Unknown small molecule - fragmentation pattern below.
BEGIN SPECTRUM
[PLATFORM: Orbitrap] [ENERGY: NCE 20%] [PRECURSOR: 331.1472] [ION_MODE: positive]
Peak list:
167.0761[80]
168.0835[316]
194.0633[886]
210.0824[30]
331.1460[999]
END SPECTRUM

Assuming [M+H]+, what neutral mass results? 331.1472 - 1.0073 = 330.1399 Da.
Of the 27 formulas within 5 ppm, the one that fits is C18H22N2O2S (-0.8 ppm, RDBE 9).
Identify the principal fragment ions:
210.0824 C10H14N2OS+, loss of C8H9O
194.0633 C10H12NOS+, loss of C8H11NO
168.0835 C9H14NS+, loss of C9H9NO2
167.0761 C9H13NS+, loss of C9H10NO2
Thus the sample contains 7-ETHYL-N-[(3-METHOXYPHENYL)METHYL]-4H,5H,6H,7H-THIENO[2,3-B]PYRIDINE-2-CARBOXAMIDE (C18H22N2O2S), drawn as CCN1CCCc2cc(C(=O)NCc3cccc(OC)c3)sc21.
